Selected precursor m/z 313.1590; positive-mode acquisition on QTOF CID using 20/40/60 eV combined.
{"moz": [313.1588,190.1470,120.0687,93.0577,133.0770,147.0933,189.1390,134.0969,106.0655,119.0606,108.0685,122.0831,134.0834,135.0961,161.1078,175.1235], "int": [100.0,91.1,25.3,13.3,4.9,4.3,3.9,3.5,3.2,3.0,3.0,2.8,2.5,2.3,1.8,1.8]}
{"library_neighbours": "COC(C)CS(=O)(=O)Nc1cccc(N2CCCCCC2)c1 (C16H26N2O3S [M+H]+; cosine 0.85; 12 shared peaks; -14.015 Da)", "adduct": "[M+H]+", "formula": "C15H24N2O3S", "precursor_ion": "C15H25N2O3S+", "fragments": "190.1470 C12H18N2+, 147.0933 C9H11N2+, 133.0770 C8H9N2+, 120.0687 C7H8N2+, 93.0577 C6H7N+", "smiles": "COCCS(=O)(=O)Nc1cccc(N2CCC(C)CC2)c1"}
